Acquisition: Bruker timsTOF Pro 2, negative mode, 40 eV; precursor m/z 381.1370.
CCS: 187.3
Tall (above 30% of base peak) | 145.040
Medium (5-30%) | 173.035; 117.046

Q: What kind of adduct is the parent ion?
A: [M-H]-
Q: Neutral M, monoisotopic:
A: 382.1441
Q: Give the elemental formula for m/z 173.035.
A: C9H5N2O2-
Q: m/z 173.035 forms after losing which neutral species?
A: C11H13FN2O
Q: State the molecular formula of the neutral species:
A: C20H19FN4O3
Q: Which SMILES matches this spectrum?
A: O=C(Cn1c(=O)[nH]c2ccccc21)N1CCN(C(=O)c2cccc(F)c2)CC1
Q: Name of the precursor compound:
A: 1-{2-[4-(3-fluorobenzoyl)piperazin-1-yl]-2-oxoethyl}-2,3-dihydro-1H-1,3-benzodiazol-2-one
